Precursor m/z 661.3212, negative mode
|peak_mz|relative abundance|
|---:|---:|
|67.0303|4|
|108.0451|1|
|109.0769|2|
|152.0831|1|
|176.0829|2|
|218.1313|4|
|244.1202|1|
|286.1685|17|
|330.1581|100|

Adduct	[2M-H]-
Formula	C16H21N5O3
Smiles	CCCn1nccc1C(=O)N1CCC(n2cc(C(=O)O)cn2)CC1
Instrument	Bruker timsTOF Pro 2
Collision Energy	40 eV
Ccs	259.4
